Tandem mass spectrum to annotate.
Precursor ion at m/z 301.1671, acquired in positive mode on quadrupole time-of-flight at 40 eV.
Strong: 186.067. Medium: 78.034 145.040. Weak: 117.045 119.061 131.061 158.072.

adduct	[M+H]+
formula	C16H20N4O2
smiles	Cc1c(C(=O)N2CC(C)C(CO)C2)cnn1-c1ccccn1
name	[(3S,4S)-4-methyl-1-[5-methyl-1-(pyridin-2-yl)-1H-pyrazole-4-carbonyl]pyrrolidin-3-yl]methanol
